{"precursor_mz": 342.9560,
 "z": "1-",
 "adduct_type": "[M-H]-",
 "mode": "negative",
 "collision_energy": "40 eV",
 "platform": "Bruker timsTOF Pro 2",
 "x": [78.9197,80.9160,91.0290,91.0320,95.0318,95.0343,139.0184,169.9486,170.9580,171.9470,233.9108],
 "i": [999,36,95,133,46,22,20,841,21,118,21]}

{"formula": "C12H10BrFN2O2S", "smiles": "O=S(=O)(Cc1cccc(F)c1)Nc1ncccc1Br"}
